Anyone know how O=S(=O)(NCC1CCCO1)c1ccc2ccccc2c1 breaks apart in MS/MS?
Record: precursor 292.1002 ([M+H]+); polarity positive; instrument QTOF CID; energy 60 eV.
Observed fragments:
large (over 30%): 127.055
medium (5 to 30%): 77.039 / 101.039 / 126.047
Ion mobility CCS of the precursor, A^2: 165.1
